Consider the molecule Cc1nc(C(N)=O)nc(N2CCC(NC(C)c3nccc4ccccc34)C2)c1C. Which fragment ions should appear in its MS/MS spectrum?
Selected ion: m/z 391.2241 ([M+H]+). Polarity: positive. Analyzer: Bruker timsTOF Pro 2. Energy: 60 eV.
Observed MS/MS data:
30-100% at m/z 128.052, 156.082 [C11H10N+], 163.099 [C8H11N4+], 189.115 [C10H13N4+].
5-30% at m/z 121.077, 129.070, 130.066 [C9H8N+], 134.072 [C7H8N3+], 146.072 [C8H8N3+], 154.066 [C11H8N+], 155.073 [C11H9N+], 174.104 [C10H12N3+], 176.118 [C10H14N3+], 183.094 [C12H11N2+], 191.130 [C10H15N4+].
0-5% at m/z 103.055.
Ion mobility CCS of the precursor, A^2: 195.7
